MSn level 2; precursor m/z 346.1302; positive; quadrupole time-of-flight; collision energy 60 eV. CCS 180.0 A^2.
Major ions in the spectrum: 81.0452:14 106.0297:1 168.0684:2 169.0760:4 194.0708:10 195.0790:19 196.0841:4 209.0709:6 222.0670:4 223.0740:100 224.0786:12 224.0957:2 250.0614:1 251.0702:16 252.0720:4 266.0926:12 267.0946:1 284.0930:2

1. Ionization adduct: [M+H]+
2. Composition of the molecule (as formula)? C19H15N5O2
3. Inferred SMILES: COc1ccc(-n2c(NC(=O)c3ccncn3)nc3ccccc32)cc1
